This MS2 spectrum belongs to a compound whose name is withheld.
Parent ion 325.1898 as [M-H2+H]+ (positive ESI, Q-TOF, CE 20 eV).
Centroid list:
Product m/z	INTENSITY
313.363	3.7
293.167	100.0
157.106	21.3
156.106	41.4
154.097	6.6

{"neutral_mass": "326.1994", "precursor_ion": "C20H25N2O2+", "fragments": "293.167 C19H21N2O+", "formula": "C20H26N2O2", "rdbe": "9", "groups": "secondary amine, benzene ring", "smiles": "Cc1noc(C)c1CCCNC1CC2(CCC2)Oc2ccccc21"}
